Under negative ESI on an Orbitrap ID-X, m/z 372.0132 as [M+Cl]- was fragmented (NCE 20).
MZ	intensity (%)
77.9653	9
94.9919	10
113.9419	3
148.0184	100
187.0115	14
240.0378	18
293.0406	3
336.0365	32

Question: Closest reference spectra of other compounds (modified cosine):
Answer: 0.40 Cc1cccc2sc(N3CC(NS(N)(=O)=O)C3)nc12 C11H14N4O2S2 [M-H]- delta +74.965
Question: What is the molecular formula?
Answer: C8H15N7O2S3
Question: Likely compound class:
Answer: Azoles / Thiazoles
Question: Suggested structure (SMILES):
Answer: C(SCCC(N)=NS(N)(=O)=O)c1csc(N=C(N)N)n1
Question: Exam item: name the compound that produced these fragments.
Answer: famotidine
